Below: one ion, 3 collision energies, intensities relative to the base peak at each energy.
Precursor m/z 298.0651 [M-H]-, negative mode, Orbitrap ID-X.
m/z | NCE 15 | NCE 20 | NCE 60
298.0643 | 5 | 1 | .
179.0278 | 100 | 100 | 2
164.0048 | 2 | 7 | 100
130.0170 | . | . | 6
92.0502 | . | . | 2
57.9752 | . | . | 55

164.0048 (C7H4N2OS-) becomes the base peak at high energy, while 179.0278 (C8H7N2OS-) holds that role at low energy.
1. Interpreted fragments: 179.0278 C8H7N2OS-; 164.0048 C7H4N2OS-
2. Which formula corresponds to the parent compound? C15H13N3O2S
3. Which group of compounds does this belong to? N-phenylureas
4. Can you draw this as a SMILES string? C(=O)(Nc1ccccc1)Nc1nc2ccc(OC)cc2s1
5. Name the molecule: Frentizole
